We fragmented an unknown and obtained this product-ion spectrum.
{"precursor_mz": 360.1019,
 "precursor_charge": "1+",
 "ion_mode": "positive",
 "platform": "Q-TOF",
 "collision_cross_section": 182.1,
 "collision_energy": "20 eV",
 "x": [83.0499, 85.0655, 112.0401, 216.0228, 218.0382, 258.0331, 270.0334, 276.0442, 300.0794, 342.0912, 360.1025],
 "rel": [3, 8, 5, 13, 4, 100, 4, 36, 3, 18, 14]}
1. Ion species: [M+H]+
2. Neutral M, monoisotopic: 359.0936
3. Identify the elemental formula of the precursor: C16H20ClFNO5+
4. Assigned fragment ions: 342.0912 C16H18ClFNO4+; 276.0442 C11H12ClFNO4+; 258.0331 C11H10ClFNO3+
5. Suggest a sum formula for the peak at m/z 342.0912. C16H18ClFNO4+
6. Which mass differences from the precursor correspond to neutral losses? H2O (water) to 342.0912
7. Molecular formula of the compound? C16H19ClFNO5
8. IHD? 7
9. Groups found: carboxylic acid; amide; benzene ring; aryl fluoride; aryl chloride
10. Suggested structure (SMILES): O=C(O)CCN(C(=O)COc1ccc(F)c(Cl)c1)C1CCOCC1
11. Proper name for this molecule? 3-[2-(3-chloro-4-fluorophenoxy)-N-(oxan-4-yl)acetamido]propanoic acid
